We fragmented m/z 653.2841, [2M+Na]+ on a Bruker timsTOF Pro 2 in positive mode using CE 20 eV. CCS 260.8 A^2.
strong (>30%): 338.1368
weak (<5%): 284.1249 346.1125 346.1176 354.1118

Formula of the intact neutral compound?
C18H21NO4
Which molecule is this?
N-(2,2-dimethoxy-1-phenylethyl)-3-methoxybenzamide
Write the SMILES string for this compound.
COc1cccc(C(=O)NC(c2ccccc2)C(OC)OC)c1
